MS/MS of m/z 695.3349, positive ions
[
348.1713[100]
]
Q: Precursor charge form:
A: [2M+H]+
Q: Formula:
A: C21H21N3O2
Q: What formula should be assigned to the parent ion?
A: C42H43N6O4+
Q: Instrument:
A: Bruker timsTOF Pro 2
Q: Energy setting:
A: 20 eV
Q: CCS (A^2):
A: 249.1
